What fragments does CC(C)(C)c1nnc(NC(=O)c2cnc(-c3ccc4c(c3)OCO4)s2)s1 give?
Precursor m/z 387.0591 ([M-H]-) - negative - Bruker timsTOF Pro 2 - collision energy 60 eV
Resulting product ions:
204.0120=100% (C10H6NO2S-) | 118.0288=19% | 272.0133=11% | 272.0072=9% | 272.0217=8% | 201.0128=4% (C10H5N2OS-)
Ion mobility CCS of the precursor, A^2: 200.8
